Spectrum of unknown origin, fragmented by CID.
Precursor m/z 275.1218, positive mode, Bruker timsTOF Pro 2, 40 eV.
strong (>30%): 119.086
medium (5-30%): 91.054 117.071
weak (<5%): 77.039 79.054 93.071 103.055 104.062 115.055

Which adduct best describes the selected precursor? [M+H]+
From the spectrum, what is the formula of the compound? C15H18N2OS
Report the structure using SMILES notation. Cc1ccc(C)c(CSCc2nnc(C3CC3)o2)c1
